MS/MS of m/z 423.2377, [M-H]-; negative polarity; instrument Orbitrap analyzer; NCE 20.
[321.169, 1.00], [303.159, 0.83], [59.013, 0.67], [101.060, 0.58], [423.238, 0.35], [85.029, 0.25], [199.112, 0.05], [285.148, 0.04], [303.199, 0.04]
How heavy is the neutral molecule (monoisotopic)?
424.2461
Which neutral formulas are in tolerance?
C24H35ClF2N2 (-1.7 ppm), C23H36O7 (-2.7 ppm), C18H38FN4O2PS (+3.0 ppm), C27H36O2S (+3.2 ppm); 35 CHNOPSFCl formulas within 5 ppm
Formula:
C23H36O7
Fragment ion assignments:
321.169 C18H25O5-, 303.159 C18H23O4-, 101.060 C5H9O2-, 85.029 C4H5O2-, 59.013 C2H3O2-
Q: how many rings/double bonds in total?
6
Name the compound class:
Hydroxy acids and derivatives / Medium-chain hydroxy acids and derivatives
Connectivity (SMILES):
CCC(C)C(=O)OC1CC(O)C=C2C=CC(C)C(CCC(O)CC(O)CC(=O)O)C21
Name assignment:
pravastatin
